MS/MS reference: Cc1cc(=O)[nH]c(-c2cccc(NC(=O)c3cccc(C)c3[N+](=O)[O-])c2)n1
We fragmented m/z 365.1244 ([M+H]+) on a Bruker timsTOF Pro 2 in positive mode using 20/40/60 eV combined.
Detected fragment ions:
84.0448|0.16
118.0528|0.06 = C7H6N2+
164.0346|0.19 = C8H6NO3+
201.0902|0.32
228.0769|0.07 = C12H10N3O2+
235.0868|0.09
318.1233|0.13 = C19H16N3O2+
365.1250|1.00 = C19H17N4O4+
